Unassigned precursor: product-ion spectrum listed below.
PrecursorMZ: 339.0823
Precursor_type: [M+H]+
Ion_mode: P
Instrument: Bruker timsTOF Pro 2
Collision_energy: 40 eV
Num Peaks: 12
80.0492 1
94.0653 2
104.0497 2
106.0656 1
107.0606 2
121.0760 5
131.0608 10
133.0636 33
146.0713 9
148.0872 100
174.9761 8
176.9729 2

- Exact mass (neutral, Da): 338.0746
- Can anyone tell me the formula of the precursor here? C15H14ClF2N4O+
- Interpreted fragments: 174.9761 C7H2ClF2O+, 148.0872 C8H10N3+, 146.0713 C8H8N3+, 131.0608 C8H7N2+, 121.0760 C7H9N2+
- What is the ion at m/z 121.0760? C7H9N2+
- Interpret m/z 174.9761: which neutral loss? C8H12N4
- What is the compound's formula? C15H13ClF2N4O
- What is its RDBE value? 10
- What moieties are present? amide, benzene ring, pyrrolidine, aryl fluoride, aryl chloride
- Give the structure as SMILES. Nc1ccc(C2CCCN2C(=O)c2ccc(F)c(Cl)c2F)nn1
